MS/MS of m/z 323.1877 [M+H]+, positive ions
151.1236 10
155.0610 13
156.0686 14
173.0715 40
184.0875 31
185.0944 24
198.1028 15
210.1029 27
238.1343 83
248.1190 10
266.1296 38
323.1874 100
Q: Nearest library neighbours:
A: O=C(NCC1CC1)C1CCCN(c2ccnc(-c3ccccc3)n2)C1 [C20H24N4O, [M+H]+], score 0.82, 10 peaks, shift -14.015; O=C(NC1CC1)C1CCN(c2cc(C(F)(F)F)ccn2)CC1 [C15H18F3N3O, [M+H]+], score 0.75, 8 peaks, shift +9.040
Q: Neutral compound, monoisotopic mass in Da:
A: 322.1794
Q: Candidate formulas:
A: C15H30O5S (-3.0 ppm), C19H22N4O (+3.3 ppm), C9H20F2N10O (+4.5 ppm), C14H28FN2O3P (-5.4 ppm); 23 CHNOPSFCl formulas within 10 ppm
Q: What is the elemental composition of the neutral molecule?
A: C19H22N4O
Q: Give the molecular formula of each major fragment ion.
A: 266.1296 C16H16N3O+, 238.1343 C15H16N3+, 210.1029 C13H12N3+, 198.1028 C12H12N3+, 184.0875 C11H10N3+, 173.0715 C10H9N2O+, 156.0686 C10H8N2+, 155.0610 C10H7N2+
Q: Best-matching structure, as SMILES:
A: c1ccccc1-c1nccc(N2CCCC(C(=O)NC3CC3)C2)n1
Q: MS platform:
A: Bruker timsTOF Pro 2
Q: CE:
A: 40 eV
Q: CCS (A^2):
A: 182.1
